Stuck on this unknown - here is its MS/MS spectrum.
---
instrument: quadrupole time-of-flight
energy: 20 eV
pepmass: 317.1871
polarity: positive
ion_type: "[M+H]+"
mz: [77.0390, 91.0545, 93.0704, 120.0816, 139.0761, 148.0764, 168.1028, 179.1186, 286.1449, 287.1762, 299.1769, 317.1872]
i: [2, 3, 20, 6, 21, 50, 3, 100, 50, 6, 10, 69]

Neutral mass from [M+H]+: 317.1871 - 1.0073 = 316.1798 Da.
Of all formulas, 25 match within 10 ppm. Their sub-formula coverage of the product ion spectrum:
C18H24N2O3 +3.6 ppm, 100%
C8H22F2N8O3 +4.8 ppm, 81%
C12H25N6O2P +6.8 ppm, 78%
C11H21FN8O2 +8.5 ppm, 76%
The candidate C18H24N2O3 wins on explained fragment intensity; error +3.6 ppm, RDBE 8.
Fragment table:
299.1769 C18H23N2O2+, loss of water (H2O)
287.1762 C17H23N2O2+, loss of formaldehyde (CH2O)
286.1449 C17H20NO3+, loss of methylamine (CH5N)
179.1186 C10H15N2O+, loss of C8H10O2
148.0764 C9H10NO+, loss of C9H15NO2
139.0761 C8H11O2+, loss of C10H14N2O
120.0816 C8H10N+, loss of C10H15NO3
93.0704 C7H9+, loss of C11H16N2O3
91.0545 C7H7+, loss of C11H18N2O3; benzyl/tropylium
Formula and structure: C18H24N2O3; C1COCCC12CC2C(=O)N(C)Cc1ccc(C(=O)NC)cc1
